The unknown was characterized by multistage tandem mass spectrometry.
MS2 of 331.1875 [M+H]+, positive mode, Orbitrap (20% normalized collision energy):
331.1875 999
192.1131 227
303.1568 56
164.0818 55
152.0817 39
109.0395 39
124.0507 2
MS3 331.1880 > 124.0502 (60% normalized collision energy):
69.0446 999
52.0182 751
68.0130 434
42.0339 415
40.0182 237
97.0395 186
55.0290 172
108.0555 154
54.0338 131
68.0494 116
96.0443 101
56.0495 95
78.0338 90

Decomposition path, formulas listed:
C16H23N6O2+ -(C11H17N3O)-> C5H6N3O+
- Formula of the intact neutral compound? C16H22N6O2
- Compound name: N~5~-[1-(3-ETHOXY-2-PYRAZINYL)TETRAHYDRO-1H-PYRROL-3-YL]-N~5~,1-DIMETHYL-1H-PYRAZOLE-5-CARBOXAMIDE
- Report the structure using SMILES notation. CCOc1nccnc1N1CCC(N(C)C(=O)c2ccnn2C)C1
